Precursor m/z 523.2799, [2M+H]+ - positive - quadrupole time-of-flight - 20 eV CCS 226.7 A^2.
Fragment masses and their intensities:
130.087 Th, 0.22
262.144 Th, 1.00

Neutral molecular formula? C15H19NO3. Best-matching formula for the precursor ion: C30H39N2O6+. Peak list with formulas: 262.144 C15H20NO3+; 130.087 C6H12NO2+. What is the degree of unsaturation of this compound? 7. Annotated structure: C1(N(CC(=O)O)C(=O)Cc2ccc(C)cc2)CCC1.
